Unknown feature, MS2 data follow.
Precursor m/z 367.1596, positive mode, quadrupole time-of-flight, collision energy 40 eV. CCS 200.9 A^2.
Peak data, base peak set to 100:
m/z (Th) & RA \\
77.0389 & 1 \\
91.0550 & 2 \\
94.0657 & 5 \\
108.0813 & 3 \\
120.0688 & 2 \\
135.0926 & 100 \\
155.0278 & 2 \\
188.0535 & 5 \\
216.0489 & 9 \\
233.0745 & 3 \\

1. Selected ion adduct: [M+H]+
2. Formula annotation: C20H22N4OS
3. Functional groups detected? amide; benzene ring; pyrazole; thiazole
4. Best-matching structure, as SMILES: Cc1nc(Cc2ccccc2)sc1C(=O)NC1CCCc2nn(C)cc21
